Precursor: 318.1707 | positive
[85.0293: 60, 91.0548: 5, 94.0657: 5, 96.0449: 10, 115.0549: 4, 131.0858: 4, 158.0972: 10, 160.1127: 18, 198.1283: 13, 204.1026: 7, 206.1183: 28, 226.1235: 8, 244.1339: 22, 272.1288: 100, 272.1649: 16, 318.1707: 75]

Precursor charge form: [M+H]+
What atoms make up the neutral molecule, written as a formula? C18H23NO4
Identify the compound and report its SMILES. CCOC1CC1C(=O)N1CCC(C(=O)O)(c2ccccc2)CC1
Which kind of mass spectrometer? Bruker timsTOF Pro 2
Energy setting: 20/40/60 eV combined
Collision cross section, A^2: 177.3
